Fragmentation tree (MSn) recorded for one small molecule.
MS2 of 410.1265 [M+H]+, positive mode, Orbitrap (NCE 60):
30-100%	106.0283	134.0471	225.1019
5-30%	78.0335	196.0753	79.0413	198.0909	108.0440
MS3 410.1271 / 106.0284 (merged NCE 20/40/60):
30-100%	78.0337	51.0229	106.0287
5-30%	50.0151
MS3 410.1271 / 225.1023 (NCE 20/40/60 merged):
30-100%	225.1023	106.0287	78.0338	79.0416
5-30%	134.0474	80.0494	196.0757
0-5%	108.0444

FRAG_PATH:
C22H21ClN3O3+, minus C16H17ClN2O2 gives C6H4NO+
C22H21ClN3O3+, minus C8H8ClNO2 gives C14H13N2O+
formula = C22H20ClN3O3
smiles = c1(CC(NC(=O)c2cccnc2)C(=O)Nc2ccc(OC)c(Cl)c2)ccccc1
